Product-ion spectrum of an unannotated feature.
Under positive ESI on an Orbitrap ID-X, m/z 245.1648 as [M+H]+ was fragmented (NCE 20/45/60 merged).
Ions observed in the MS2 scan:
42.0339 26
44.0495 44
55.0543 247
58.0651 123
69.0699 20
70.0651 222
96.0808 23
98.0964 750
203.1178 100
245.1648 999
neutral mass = 244.1576
precursor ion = C15H21N2O+
fragments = 203.1178 C12H15N2O+, 98.0964 C6H12N+, 70.0651 C4H8N+, 58.0651 C3H8N+, 55.0543 C4H7+
formula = C15H20N2O
rdbe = 7
class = Lupin alkaloids
groups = tertiary amine, pyridine, piperidine
smiles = c12cccc(=O)n1CC1CC2CN(CCC=C)C1
name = Rhombifoline
reported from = Sophora microphylla, Sophora franchetiana, Sophora chrysophylla, Spartium junceum and 26 more
